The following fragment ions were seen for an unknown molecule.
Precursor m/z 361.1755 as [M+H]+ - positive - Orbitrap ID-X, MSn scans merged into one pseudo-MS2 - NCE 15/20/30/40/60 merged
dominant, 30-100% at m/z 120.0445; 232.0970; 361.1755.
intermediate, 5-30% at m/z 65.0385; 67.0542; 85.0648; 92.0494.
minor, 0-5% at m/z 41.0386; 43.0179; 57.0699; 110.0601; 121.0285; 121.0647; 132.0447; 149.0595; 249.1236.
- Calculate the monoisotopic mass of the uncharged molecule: 360.1685
- Which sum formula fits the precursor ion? C19H25N2O5+
- Annotate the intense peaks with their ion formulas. 232.0970 C13H14NO3+; 120.0445 C7H6NO+; 65.0385 C5H5+
- m/z 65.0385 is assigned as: C5H5+
- Proposed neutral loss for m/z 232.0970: C6H11NO2
- Any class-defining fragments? 57.0699 = butyl cation
- Identify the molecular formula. C19H24N2O5
- Sum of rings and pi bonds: 9
- Substructures: carboxylic acid, amide, benzene ring, piperidine
- Give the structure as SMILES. O=C(O)C1CCN(C(=O)c2ccc(NC(=O)C3CCCOC3)cc2)CC1
